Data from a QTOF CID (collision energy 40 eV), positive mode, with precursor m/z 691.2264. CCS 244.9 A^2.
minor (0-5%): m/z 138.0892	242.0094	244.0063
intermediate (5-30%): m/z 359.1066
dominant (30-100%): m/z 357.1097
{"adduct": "[2M+Na]+", "neutral_mass": "334.1197", "formula": "C16H19ClN4O2", "precursor_ion": "C32H38Cl2N8NaO4+", "rdbe": "9", "smiles": "CC1COCCCN1C(=O)Nc1ccn(-c2ccccc2Cl)n1"}
